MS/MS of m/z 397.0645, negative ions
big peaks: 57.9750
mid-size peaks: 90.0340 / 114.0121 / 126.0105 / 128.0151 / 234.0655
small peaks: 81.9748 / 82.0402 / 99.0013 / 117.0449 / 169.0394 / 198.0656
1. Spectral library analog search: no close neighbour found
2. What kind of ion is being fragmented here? [M-H]-
3. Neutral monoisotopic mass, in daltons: 398.0717
4. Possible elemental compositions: C18H15ClN6OS (+0.3 ppm), C11H22F3N2O4PS2 (+1.8 ppm), C10H18F3N2O9P (+4.0 ppm); 116 CHNOPSFCl formulas within 5 ppm
5. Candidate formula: C18H15ClN6OS
6. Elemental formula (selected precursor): C18H14ClN6OS-
7. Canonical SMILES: Cc1nnc(SCc2nc3ccccc3c(=O)n2-c2ccccc2Cl)n1N
8. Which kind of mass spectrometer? Orbitrap ID-X
9. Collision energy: 60% (normalized)
